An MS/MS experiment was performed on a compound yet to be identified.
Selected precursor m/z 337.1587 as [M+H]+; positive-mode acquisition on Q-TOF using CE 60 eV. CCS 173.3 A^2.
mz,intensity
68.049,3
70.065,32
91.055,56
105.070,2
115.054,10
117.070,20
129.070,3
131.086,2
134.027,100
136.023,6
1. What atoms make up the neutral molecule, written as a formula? C17H24N2O3S
2. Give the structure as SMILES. O=C(CN1CCCS1(=O)=O)N1CCCCC1Cc1ccccc1
